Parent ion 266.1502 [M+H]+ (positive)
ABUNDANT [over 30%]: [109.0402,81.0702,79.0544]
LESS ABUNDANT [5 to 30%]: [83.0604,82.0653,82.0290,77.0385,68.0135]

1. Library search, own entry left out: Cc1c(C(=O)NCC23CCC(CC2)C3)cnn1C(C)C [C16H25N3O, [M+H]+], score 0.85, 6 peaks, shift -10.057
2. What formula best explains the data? C13H19N3O3
3. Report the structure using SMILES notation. COC(=O)C1CCCCC1NC(=O)c1cn[nH]c1C
4. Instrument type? Bruker timsTOF Pro 2
5. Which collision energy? 60 eV
6. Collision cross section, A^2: 170.5
